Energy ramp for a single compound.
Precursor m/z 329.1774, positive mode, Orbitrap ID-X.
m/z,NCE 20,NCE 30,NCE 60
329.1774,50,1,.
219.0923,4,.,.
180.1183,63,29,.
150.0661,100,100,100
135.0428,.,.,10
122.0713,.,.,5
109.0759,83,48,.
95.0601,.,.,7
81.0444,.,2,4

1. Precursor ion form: [M+H]+
2. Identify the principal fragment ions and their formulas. 180.1183 C11H15FN+; 150.0661 C7H8N3O+; 135.0428 C6H5N3O+; 109.0759 C6H9N2+
3. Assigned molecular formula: C18H21FN4O
4. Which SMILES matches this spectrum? CCc1ncc(NC(=O)N2CCC(Cc3ccc(F)cc3)C2)cn1
